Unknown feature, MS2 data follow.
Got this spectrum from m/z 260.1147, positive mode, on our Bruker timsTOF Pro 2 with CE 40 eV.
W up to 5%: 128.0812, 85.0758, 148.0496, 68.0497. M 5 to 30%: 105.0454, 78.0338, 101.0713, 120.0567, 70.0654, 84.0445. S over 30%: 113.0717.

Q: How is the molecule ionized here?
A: [M+H]+
Q: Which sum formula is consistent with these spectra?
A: C12H13N5O2
Q: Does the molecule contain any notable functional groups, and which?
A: urea; pyridine
Q: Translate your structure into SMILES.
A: O=C1NCCCN1Cc1nc(-c2ccccn2)no1
